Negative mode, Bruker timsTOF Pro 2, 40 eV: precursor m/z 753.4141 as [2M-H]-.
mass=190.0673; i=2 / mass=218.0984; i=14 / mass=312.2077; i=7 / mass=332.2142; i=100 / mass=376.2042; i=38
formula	C20H28FN3O3
groups	carboxylic acid, amide, tertiary amine, aniline nitrogen, benzene ring, piperazine, aryl fluoride
smiles	CCN1CCN(c2ccc(F)cc2C(C)NC(=O)C2(C(=O)O)CCC2)CC1
